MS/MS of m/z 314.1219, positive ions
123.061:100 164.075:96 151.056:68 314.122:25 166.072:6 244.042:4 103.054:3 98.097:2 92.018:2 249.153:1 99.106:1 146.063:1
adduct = [M+H]+
candidate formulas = C15H20FNO3S (-0.5 ppm), C9H20ClN5O5 (-2.1 ppm), C10H18ClF2N5O2 (+9.3 ppm); 39 CHNOPSFCl formulas within 10 ppm
formula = C15H20FNO3S
rdbe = 6
groups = amide; sulfone; benzene ring; aryl fluoride
smiles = CC1(C)CN(C(=O)CCc2cccc(F)c2)CCS1(=O)=O
instrument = Bruker timsTOF Pro 2
collision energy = 20 eV
ccs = 170.6
